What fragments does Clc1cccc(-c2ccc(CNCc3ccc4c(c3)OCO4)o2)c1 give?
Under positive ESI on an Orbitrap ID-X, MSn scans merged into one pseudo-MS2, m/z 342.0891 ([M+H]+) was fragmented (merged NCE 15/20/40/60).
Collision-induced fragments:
102.0463:10 128.0619:46 129.0100:9 138.9945:12 139.0055:10 145.0647:10 191.0257:100
